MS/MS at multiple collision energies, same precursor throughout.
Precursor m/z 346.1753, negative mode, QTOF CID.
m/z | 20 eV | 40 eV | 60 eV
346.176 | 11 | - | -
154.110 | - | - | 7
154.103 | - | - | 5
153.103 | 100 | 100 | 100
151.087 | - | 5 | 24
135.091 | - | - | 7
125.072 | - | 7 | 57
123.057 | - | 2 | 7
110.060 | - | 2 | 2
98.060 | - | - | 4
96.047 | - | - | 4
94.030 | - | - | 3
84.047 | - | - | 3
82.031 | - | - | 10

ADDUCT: [M-H]-
FRAGMENTS: 153.103 C8H13N2O-, 151.087 C8H11N2O-, 125.072 C6H9N2O-
FORMULA: C16H24F3N3O2
SMILES: O=C(NC1CC1)C1CCCN1C(=O)NC(C1CCCC1)C(F)(F)F
